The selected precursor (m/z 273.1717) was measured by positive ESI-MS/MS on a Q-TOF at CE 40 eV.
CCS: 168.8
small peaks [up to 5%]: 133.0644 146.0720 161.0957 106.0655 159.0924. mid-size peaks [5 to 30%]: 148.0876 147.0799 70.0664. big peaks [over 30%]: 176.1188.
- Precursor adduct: [M+H]+
- Exact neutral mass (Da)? 272.1637
- Which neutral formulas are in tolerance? C12H21FN4O2 (-1.6 ppm), C15H20N4O (+2.6 ppm), C12H24N4OS (-9.8 ppm); 11 CHNOPSFCl formulas within 10 ppm
- Composition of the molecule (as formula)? C15H20N4O
- Main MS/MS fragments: 176.1188 C10H14N3+, 148.0876 C8H10N3+, 70.0664 C4H8N+
- Key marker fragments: 70.0664 = pyrrolinium (proline/pyrrolidine immonium)
- Output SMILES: CCn1c(NC(=O)C2CCCN2)nc2cc(C)ccc21
